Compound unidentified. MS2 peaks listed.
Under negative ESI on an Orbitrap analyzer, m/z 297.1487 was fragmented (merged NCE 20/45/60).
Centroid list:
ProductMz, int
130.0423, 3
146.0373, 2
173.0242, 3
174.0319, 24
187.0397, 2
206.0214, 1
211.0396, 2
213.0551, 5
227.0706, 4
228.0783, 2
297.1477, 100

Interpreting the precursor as [M-H]- gives M = 297.1487 + 1.0073, i.e. 298.1560 Da.
Of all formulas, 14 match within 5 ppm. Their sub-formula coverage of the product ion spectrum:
C9H20F2N6O3 -1.7 ppm, 43%
C17H24F2S -2.4 ppm, 87%
C19H22O3 -3.1 ppm, 98%
C10H24FN4O3P -3.5 ppm, 94%
Most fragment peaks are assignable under C19H22O3, so it is kept (-3.1 ppm, RDBE 9).
Fragments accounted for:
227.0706 C14H11O3-, loss of C5H10
213.0551 C13H9O3-, loss of C6H12
174.0319 C10H6O3-, loss of C9H15
130.0423 C9H6O-, loss of C10H15O2
Assign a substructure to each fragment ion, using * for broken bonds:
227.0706 *CC(C)=CCc1cc2ccc(=O)oc2cc1O
213.0551 *C(C)=CCc1cc2ccc(=O)oc2cc1O
174.0319 *Cc1cc2ccc(=O)oc2cc1O
Thus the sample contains Ostruthin (C19H22O3), drawn as CC(C)=CCCC(C)=CCc1cc2ccc(=O)oc2cc1O.
What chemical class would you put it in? Prenol lipids / Terpene lactones
Which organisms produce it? Peucedanum ostruthium, Philotheca tomentella, among others
